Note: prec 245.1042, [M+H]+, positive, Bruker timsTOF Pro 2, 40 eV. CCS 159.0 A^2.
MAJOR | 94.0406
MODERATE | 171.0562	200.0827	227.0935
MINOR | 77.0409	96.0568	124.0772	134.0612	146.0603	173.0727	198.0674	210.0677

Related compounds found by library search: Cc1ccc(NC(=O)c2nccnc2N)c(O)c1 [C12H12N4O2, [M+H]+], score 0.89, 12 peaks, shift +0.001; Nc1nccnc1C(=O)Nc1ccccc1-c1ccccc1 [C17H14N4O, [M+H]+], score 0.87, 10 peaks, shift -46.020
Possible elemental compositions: C12H12N4O2 (+3.7 ppm), C11H17ClN2O2 (-3.8 ppm), C6H14F2N4O4 (-5.7 ppm), C7H13ClN8 (+7.2 ppm); 15 CHNOPSFCl formulas within 10 ppm
Deduce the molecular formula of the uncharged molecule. C12H12N4O2
Peak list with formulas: 227.0935 C12H11N4O+; 210.0677 C12H8N3O+; 200.0827 C11H10N3O+; 124.0772 C7H10NO+; 94.0406 C4H4N3+
Diagnostic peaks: 77.0409 = phenyl
Structure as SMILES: c1cnc(N)c(C(=O)Nc2cccc(C)c2O)n1
